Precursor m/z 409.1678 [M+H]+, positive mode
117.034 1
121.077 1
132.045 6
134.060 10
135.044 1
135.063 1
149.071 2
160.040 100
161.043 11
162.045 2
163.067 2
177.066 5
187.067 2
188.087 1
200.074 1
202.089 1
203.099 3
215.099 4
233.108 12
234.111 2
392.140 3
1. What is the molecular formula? C22H21FN4O3
2. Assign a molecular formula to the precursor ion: C22H22FN4O3+
3. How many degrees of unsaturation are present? 14
4. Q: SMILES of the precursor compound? Cc1cc(NC(=O)C2CCOC2c2ccnn2-c2ccc(F)cc2)ccc1C(N)=O
5. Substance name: (2S,3S)-N-(4-carbamoyl-3-methylphenyl)-2-[1-(4-fluorophenyl)-1H-pyrazol-5-yl]oxolane-3-carboxamide
6. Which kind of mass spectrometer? Bruker timsTOF Pro 2
7. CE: 40 eV
8. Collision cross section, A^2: 188.0
